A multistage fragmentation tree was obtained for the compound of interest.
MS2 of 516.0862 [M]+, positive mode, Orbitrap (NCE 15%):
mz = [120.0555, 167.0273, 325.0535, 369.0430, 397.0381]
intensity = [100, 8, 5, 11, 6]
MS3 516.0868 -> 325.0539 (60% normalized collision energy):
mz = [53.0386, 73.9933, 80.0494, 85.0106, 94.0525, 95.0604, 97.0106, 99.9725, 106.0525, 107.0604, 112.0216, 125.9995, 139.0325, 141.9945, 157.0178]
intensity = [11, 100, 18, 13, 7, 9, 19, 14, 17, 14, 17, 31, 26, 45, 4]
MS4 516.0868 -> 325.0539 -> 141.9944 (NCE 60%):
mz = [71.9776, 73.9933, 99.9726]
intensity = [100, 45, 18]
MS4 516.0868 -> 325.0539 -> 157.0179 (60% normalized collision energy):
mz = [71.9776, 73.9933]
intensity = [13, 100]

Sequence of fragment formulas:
C19H18N9O5S2+ -(C8H5N3O3)-> C11H13N6O2S2+ -(C8H11N2OS)-> C3H2N4OS+
C19H18N9O5S2+ -(C8H5N3O3)-> C11H13N6O2S2+ -(C7H8N2OS)-> C4H5N4OS+
- MolecularFormula: C19H18N9O5S2+
- Any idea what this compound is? Cefozopran
- Can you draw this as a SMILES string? CON=C(C(=O)NC1C(=O)N2C(C(=O)O)=C(C[n+]3ccn4ncccc43)CSC12)c1nsc(N)n1
